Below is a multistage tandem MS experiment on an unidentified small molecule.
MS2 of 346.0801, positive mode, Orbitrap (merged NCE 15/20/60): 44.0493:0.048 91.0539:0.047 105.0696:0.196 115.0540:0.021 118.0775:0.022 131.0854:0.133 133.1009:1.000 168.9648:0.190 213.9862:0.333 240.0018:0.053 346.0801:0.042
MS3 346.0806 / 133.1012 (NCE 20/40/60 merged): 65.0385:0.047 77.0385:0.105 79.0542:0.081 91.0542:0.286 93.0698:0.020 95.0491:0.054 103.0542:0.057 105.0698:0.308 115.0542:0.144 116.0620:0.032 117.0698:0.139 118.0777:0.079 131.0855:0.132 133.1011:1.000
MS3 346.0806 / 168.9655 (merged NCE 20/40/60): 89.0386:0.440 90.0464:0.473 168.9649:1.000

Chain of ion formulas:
C18H21BrNO+, minus C8H8BrNO gives C10H13+
C18H21BrNO+, minus C11H15NO gives C7H6Br+
{"adduct": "[M+H]+", "formula": "C18H20BrNO", "smiles": "Cc1ccc(C)c(C(C)NC(=O)Cc2ccc(Br)cc2)c1"}
